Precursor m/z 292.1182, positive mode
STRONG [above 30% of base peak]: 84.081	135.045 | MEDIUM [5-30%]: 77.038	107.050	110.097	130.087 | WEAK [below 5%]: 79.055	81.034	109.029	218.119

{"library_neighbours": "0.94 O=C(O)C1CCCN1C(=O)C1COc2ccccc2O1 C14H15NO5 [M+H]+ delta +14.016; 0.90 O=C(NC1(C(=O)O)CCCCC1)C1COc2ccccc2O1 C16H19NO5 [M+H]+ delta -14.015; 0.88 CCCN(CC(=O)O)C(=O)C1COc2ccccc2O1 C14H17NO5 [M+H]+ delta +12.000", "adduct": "[M+H]+", "candidate_formulas": "C15H17NO5 (+0.9 ppm), C13H19F2NO2S (+1.6 ppm), C9H18N5O4P (+4.4 ppm), C19H17NS (+9.5 ppm); 27 CHNOPSFCl formulas within 10 ppm", "formula": "C15H17NO5", "precursor_ion": "C15H18NO5+", "fragments": "135.045 C8H7O2+; 107.050 C7H7O+; 84.081 C5H10N+", "diagnostic_ions": "84.081 = tetrahydropyridinium (piperidine type); 77.038 = phenyl", "smiles": "O=C(O)C1CCCCN1C(=O)C1COc2ccccc2O1", "instrument": "Bruker timsTOF Pro 2", "collision_energy": "40 eV", "ccs": "162.3"}
